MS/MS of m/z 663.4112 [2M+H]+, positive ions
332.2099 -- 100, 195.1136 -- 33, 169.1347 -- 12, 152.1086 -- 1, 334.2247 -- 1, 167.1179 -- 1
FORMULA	C17H25N5O2
SMILES	CN1CCC2(CCN(C(=O)NC3CCc4[nH]ncc4C3)CC2)C1=O
INSTRUMENT	Bruker timsTOF Pro 2
COLLISION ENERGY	40 eV
CCS	253.8
